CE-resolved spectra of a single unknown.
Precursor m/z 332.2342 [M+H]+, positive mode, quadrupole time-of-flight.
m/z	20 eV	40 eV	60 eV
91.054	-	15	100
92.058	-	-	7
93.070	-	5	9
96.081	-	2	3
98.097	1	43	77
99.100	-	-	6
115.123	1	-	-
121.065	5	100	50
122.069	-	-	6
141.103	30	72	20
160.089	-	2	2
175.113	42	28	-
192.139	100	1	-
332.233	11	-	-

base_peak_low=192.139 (C12H18NO+); base_peak_high=91.054 (C7H7+)
{"fragments": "192.139 C12H18NO+; 175.113 C12H15O+; 141.103 C7H13N2O+; 121.065 C8H9O+; 98.097 C6H12N+; 91.054 C7H7+", "formula": "C19H29N3O2", "smiles": "COc1ccccc1C1(CNC(=O)NCC2CCNCC2)CCC1"}
